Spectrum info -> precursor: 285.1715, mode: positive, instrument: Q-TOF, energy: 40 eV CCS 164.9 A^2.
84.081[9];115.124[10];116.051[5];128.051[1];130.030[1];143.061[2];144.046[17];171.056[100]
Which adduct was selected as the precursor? [M+H]+
neutral_monoisotopic_mass: 284.1637
State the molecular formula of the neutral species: C16H20N4O
RDB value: 9
Report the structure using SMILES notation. CNCC1CCN(C(=O)c2c[nH]nc2-c2ccccc2)C1
